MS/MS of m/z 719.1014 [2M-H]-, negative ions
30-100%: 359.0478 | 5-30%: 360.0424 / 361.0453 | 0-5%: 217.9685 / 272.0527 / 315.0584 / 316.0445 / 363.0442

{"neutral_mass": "360.0547", "formula": "C14H17ClN2O5S", "groups": "carboxylic acid; amide; sulfonamide; benzene ring; piperidine; aryl chloride", "smiles": "c1(Cl)cc(C(N)=O)cc(S(=O)(=O)N2CCCC(CC(=O)O)C2)c1", "instrument": "Bruker timsTOF Pro 2", "collision_energy": "stepped 20/40/60 eV", "ccs": "247.1"}
